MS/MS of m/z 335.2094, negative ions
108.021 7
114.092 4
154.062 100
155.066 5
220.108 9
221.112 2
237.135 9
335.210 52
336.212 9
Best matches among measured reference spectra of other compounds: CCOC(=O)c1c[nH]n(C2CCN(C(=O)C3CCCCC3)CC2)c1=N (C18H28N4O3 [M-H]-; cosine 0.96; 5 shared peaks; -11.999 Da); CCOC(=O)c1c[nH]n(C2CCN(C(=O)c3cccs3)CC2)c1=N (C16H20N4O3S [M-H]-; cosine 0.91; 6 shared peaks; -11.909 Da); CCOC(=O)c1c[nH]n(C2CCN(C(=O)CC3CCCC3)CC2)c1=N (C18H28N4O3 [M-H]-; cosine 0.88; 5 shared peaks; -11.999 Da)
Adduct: [M-H]-
Formula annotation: C17H28N4O3
Formula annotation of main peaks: 237.135 C11H17N4O2-, 220.108 C11H14N3O2-, 154.062 C6H8N3O2-, 114.092 C6H12NO-, 108.021 C4H2N3O-
Deduced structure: CCOC(=O)c1cnn(C2CCN(C(=O)CCC(C)C)CC2)c1N
Instrument: Bruker timsTOF Pro 2
Energy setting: 20 eV
CCS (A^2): 194.6
